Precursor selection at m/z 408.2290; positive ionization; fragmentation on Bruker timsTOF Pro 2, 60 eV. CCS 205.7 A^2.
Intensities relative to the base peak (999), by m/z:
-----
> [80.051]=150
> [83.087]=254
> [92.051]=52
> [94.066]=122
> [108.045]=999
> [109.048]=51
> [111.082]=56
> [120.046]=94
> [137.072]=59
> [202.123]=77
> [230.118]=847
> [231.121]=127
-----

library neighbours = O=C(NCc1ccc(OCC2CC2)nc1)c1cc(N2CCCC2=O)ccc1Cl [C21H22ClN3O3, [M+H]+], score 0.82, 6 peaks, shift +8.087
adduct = [M+H]+
neutral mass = 407.2209
candidate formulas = C24H29N3O3 (+2.0 ppm), C19H30ClN7O (+4.1 ppm), C24H29F4N (-4.6 ppm), C12H26F5N9O (+9.0 ppm), C18H34FN3O4S (-9.0 ppm); 63 CHNOPSFCl formulas within 10 ppm
formula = C24H29N3O3
rdbe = 12
groups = amide, benzene ring, pyridine
smiles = O=C(NCc1ccc(OCC2CC2)nc1)c1cccc(NC(=O)C2CCCCC2)c1
name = 3-cyclohexaneamido-N-{[6-(cyclopropylmethoxy)pyridin-3-yl]methyl}benzamide
